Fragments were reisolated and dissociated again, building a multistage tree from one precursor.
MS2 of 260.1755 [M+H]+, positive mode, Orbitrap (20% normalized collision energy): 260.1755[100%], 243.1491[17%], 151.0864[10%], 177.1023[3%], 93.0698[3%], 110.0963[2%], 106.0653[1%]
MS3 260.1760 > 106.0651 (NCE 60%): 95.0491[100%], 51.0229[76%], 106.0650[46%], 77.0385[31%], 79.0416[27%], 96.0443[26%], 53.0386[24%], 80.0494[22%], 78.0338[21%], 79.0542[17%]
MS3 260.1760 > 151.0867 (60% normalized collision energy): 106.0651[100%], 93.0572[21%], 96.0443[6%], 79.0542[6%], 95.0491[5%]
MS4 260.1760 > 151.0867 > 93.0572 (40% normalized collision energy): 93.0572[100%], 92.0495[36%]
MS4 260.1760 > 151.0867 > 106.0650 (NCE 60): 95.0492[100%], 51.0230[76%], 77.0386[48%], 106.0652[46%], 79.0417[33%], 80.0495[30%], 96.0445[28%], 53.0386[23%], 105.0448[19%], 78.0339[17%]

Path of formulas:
C15H22N3O+ -(C8H14N2O)-> C7H8N+
C15H22N3O+ -(C7H11N)-> C8H11N2O+ -(C2H4NO)-> C6H7N+
C15H22N3O+ -(C7H11N)-> C8H11N2O+ -(CH3NO)-> C7H8N+
FORMULA	C15H21N3O
SMILES	O=C(CCc1ccncc1)NC1CC2CCC(C1)N2
